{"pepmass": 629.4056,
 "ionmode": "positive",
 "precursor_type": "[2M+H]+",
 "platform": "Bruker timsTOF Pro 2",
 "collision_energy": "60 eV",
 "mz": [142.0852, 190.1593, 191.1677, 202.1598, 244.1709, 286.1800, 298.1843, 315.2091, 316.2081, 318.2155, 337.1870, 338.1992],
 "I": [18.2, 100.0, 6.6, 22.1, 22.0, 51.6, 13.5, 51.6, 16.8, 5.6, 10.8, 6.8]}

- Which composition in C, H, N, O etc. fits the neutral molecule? C19H26N2O2
- Which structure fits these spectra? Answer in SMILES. Cc1ccc(CC2CCCN(C(=O)C3CCC(=O)NC3)C2)cc1
- Which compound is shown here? 5-{3-[(4-methylphenyl)methyl]piperidine-1-carbonyl}piperidin-2-one
